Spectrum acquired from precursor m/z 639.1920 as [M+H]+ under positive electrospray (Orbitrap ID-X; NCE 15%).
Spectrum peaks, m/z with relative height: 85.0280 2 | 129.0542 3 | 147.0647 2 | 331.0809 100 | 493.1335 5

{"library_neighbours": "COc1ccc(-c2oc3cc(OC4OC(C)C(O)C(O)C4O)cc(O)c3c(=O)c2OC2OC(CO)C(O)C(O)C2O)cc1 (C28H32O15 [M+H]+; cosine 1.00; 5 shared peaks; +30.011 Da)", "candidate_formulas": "C29H34O16 (+0.1 ppm), C31H31FN4O8S (+0.1 ppm), C24H31FN10O6S2 (-1.0 ppm), C34H30N4O7S (+1.9 ppm), C30H36Cl2F4O6 (+3.5 ppm); 540 CHNOPSFCl formulas within 5 ppm", "formula": "C29H34O16", "precursor_ion": "C29H35O16+", "fragments": "493.1335 C23H25O12+, 331.0809 C17H15O7+", "neutral_losses": "C6H10O4 (an anhydro-deoxyhexose) to 493.1335", "class": "Phenylpropanoids and polyketides / Flavonoids", "smiles": "c12c(O)cc(OC)cc1oc(-c1ccc(OC)c(O)c1)c(OC1OC(COC3OC(C)C(O)C(O)C3O)C(O)C(O)C1O)c2=O", "name": "Ombuoside", "main_genus": "Gynostemma"}
